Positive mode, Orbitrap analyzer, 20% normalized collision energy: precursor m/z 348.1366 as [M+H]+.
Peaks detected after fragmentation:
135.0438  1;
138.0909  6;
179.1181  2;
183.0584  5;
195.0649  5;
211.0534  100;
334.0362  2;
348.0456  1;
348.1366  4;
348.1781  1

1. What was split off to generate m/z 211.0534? C8H11NO
2. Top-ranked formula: C17H21N3O3S
3. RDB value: 9
4. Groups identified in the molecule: amide; thioether; benzene ring; pyrimidine
5. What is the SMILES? CCCc1cc(=O)nc(SCC(=O)Nc2ccc(OCC)cc2)[nH]1
